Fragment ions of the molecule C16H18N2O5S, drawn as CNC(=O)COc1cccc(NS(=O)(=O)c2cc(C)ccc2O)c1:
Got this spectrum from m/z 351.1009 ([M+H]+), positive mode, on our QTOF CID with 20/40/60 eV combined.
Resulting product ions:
ABUNDANT (>30%):
109.053 122.060 163.087 180.090
LESS ABUNDANT (5-30%):
72.045 77.039 80.049 92.050 94.065 123.044 135.092 150.056 243.044
LOW ABUNDANCE (<5%):
93.057 108.045 124.039
CCS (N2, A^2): 175.6
